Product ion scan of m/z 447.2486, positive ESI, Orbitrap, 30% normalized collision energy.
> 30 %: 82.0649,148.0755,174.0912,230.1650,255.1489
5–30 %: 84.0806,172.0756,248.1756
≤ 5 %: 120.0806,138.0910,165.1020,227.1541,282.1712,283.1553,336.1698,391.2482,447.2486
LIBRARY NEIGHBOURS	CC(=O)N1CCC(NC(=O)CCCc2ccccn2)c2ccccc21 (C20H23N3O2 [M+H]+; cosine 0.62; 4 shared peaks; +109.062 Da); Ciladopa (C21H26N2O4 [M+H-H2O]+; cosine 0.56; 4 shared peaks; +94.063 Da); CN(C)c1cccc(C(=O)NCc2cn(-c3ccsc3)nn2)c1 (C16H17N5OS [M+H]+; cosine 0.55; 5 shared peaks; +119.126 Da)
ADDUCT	[M+H]+
FORMULA	C25H30N6O2
FRAGMENTS	230.1650 C14H20N3+, 174.0912 C11H12NO+, 172.0756 C11H10NO+, 148.0755 C9H10NO+, 82.0649 C5H8N+
DIAGNOSTIC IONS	84.0806 = tetrahydropyridinium (piperidine type)
SMILES	Cc1ccc(-n2cc(C(=O)N3CCC(NC(=O)c4cccc(N(C)C)c4)CC3)nn2)cc1C
